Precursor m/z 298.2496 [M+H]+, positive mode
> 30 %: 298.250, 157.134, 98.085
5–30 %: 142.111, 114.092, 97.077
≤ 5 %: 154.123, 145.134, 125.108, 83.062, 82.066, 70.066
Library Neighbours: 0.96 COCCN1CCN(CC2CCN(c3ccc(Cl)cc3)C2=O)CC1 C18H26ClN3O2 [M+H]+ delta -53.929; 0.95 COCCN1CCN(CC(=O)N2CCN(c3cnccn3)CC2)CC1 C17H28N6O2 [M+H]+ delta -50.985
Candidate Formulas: C16H31N3O2 (+2.3 ppm), C9H28FN9O (+7.5 ppm), C11H29F2N7 (-9.8 ppm)
Formula: C16H31N3O2
Fragments: 157.134 C8H17N2O+; 142.111 C7H14N2O+; 114.092 C6H12NO+; 98.085 C5H10N2+; 97.077 C5H9N2+
Smiles: COCCN1CCN(CCC(=O)NC2CCCCC2)CC1
Name: N-cyclohexyl-3-[4-(2-methoxyethyl)piperazin-1-yl]propanamide
Instrument: Bruker timsTOF Pro 2
Collision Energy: stepped 20/40/60 eV
Ccs: 183.2
